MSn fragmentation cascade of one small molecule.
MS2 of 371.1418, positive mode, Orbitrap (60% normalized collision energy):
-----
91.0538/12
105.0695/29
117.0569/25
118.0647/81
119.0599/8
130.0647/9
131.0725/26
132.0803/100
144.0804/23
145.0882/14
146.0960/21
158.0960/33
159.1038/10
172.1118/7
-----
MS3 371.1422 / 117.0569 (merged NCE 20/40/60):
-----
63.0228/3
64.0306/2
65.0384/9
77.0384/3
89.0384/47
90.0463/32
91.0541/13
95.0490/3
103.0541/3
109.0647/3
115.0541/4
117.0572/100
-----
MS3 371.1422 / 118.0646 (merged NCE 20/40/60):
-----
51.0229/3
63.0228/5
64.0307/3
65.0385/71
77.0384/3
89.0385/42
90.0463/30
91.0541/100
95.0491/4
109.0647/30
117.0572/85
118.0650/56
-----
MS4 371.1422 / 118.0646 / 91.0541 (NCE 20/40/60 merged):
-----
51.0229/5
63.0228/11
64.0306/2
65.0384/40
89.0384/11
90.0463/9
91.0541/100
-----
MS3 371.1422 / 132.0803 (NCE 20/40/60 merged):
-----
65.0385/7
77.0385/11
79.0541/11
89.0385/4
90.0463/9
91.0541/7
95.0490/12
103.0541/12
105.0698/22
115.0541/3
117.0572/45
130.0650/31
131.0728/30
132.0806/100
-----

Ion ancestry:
C20H23N2O3S+, minus C12H16NO3S gives C8H7N+
C20H23N2O3S+, minus C12H15NO3S gives C8H8N+, minus CHN gives C7H7+
C20H23N2O3S+, minus C11H13NO3S gives C9H10N+
Question: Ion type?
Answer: [M+H]+
Question: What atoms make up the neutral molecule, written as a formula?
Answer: C20H22N2O3S
Question: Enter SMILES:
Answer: Cc1ccc(N2C(=O)N(c3cccc(C)c3C)C3CS(=O)(=O)CC32)cc1
